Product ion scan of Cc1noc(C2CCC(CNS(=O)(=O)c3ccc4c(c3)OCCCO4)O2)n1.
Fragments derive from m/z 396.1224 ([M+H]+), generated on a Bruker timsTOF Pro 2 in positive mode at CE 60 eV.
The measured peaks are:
No., m/z (Th), I(rel), label
1, 77.0398, 0.10, C6H5+
2, 79.0191, 0.06, C5H3O+
3, 79.0555, 0.04, C6H7+
4, 91.0553, 0.14, C7H7+
5, 93.0341, 0.08, C6H5O+
6, 93.0703, 0.06, C7H9+
7, 103.0553, 0.02, C8H7+
8, 107.0136, 1.00, C6H3O2+
9, 121.0295, 0.08, C7H5O2+
10, 137.0250, 0.04, 
11, 149.0602, 0.37, C9H9O2+
12, 177.0670, 0.03, 
Ion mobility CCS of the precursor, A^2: 187.3
